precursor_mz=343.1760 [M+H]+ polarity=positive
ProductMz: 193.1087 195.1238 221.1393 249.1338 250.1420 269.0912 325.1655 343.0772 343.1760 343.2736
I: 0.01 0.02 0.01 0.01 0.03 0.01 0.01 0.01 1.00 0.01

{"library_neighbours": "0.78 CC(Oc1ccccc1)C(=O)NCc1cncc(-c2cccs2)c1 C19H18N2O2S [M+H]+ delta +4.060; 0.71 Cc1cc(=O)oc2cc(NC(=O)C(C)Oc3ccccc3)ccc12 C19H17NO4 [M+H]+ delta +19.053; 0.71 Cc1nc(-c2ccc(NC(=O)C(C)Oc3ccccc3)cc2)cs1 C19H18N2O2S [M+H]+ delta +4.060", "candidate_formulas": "C15H26ClF3N2O (+0.4 ppm), C18H22N4O3 (-1.4 ppm), C9H24FN8O3P (-1.7 ppm), C10H24ClFN8O2 (-2.2 ppm); 25 CHNOPSFCl formulas within 5 ppm", "formula": "C18H22N4O3", "rdbe": "10", "smiles": "CC(Oc1ccccc1)C(=O)NCc1nccc(N2CCOCC2)n1", "instrument": "Orbitrap ID-X", "collision_energy": "NCE 20%"}
